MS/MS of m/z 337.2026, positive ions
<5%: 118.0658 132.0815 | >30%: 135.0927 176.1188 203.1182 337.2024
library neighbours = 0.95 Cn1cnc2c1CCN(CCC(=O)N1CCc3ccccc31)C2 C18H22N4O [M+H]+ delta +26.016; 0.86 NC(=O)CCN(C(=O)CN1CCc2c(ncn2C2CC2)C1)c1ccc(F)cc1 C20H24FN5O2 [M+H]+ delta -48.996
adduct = [M+H]+
neutral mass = 336.1950
candidate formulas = C20H24N4O (+0.9 ppm), C20H32S2 (+2.3 ppm), C16H32O5S (-5.1 ppm), C15H30FN2O3P (-7.4 ppm); 27 CHNOPSFCl formulas within 10 ppm
formula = C20H24N4O
fragments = 203.1182 C12H15N2O+; 176.1188 C10H14N3+; 135.0927 C8H11N2+
smiles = O=C(CCN1CCc2c(ncn2C2CC2)C1)N1CCc2ccccc21
instrument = Bruker timsTOF Pro 2
collision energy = 20 eV
ccs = 187.8
